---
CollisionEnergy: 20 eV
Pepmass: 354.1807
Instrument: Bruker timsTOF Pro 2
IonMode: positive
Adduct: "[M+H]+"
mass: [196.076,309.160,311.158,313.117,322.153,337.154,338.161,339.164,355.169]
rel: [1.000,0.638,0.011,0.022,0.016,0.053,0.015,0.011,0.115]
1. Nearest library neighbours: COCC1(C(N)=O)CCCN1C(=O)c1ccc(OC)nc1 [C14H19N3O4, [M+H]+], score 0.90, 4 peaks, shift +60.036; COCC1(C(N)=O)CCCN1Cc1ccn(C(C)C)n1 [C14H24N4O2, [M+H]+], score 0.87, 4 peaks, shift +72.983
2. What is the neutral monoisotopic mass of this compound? 353.1739
3. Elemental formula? C20H23N3O3
4. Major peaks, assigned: 337.154 C20H21N2O3+; 309.160 C19H21N2O2+; 196.076 C13H10NO+
5. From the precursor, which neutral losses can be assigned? H3N (ammonia) to 337.154, CH3NO (formamide (or NH3 + CO)) to 309.160
6. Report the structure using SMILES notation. COCC1(C(N)=O)CCCN1C(=O)c1cccc(Nc2ccccc2)c1
